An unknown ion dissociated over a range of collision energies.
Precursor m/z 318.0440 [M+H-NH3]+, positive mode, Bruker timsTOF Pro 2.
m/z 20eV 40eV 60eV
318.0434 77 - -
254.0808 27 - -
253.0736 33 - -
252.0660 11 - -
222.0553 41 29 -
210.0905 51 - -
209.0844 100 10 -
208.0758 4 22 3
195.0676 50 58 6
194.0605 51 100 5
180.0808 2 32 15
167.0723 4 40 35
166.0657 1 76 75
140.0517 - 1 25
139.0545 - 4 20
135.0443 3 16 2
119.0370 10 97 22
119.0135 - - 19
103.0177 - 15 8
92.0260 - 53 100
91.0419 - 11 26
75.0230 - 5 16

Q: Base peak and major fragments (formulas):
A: 135.0443 C8H7O2+, 119.0370 C7H5NO+, 119.0135 C7H3O2+, 103.0177 C7H3O+, 92.0260 C6H4O+, 91.0419 C6H5N+, 75.0230 C6H3+
Q: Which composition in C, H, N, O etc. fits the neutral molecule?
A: C15H14N2O5S
Q: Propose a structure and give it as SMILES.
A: c1cc(C(=O)OC)ccc1S(=O)(=O)Nc1ccccc1C(N)=O
